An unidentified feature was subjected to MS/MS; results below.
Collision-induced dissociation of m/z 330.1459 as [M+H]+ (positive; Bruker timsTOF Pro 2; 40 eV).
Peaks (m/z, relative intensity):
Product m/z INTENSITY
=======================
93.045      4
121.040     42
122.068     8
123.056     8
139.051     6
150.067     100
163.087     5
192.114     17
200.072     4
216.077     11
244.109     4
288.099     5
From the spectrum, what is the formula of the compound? C17H19N3O4
Identify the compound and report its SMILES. CC(C)Nc1ccc(C(=O)N2CCc3occc3C2C(=O)O)cn1
What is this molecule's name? 5-{6-[(propan-2-yl)amino]pyridine-3-carbonyl}-4H,5H,6H,7H-furo[3,2-c]pyridine-4-carboxylic acid
